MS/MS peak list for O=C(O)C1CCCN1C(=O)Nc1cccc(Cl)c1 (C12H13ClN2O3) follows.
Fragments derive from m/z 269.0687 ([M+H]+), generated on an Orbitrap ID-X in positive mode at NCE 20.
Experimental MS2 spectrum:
# large, 30-100%
70.065 [C4H8N+] 116.071 [C5H10NO2+]
# medium, 5-30%
114.055 [C5H8NO2+] 128.026 [C6H7ClN+] 223.063 [C11H12ClN2O+] 269.069 [C12H14ClN2O3+]
